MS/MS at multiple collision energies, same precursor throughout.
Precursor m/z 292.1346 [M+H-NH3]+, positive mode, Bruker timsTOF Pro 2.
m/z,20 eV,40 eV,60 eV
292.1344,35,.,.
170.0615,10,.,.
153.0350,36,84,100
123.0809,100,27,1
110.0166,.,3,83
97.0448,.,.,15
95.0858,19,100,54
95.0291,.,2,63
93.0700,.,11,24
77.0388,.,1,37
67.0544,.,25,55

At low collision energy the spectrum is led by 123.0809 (C8H11O+); at high energy, 153.0350 (C8H6FO2+) takes over.
What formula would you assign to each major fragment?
153.0350 C8H6FO2+, 123.0809 C8H11O+, 110.0166 C6H3FO+, 97.0448 C6H6F+, 95.0858 C7H11+, 95.0291 C6H4F+, 93.0700 C7H9+, 77.0388 C6H5+
Candidate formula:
C16H21FN2O3
Structure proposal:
COc1ccc(C(=O)NC2CCCCCC2C(N)=O)c(F)c1
